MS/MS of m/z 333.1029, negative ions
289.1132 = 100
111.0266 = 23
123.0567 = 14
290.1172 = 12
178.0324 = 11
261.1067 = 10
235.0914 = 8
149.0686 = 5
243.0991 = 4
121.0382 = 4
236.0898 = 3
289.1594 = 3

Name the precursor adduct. [M-H]-. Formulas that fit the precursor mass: C15H18N4O3S (+0.6 ppm), C11H21ClF2N2O5 (-1.6 ppm), C16H19N2O4P (+5.8 ppm), C12H22N4O3S2 (-9.4 ppm); 76 CHNOPSFCl formulas within 10 ppm. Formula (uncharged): C15H18N4O3S. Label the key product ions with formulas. 289.1132 C14H17N4OS-; 178.0324 C9H8NOS-; 111.0266 C6H7S-. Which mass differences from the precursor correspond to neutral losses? CO2 (carbon dioxide) to 289.1132. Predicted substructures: carboxylic acid, amide, piperidine, thiophene. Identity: 1-[1-(3-ethylthiophene-2-carbonyl)piperidin-3-yl]-1H-1,2,3-triazole-4-carboxylic acid. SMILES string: c1csc(C(=O)N2CCCC(n3cc(C(=O)O)nn3)C2)c1CC. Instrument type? Bruker timsTOF Pro 2. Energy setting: stepped 20/40/60 eV. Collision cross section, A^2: 190.1.
